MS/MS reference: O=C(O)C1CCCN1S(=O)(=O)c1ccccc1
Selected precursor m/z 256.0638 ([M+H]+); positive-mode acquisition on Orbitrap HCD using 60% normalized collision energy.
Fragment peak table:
SMALL: [51.0227 [C4H3+] 70.0648 [C4H8N+] 141.0002 [C6H5O2S+]]
MEDIUM: [77.0382 [C6H5+] 53.0384 [C4H5+]]
LARGE: [95.0488]
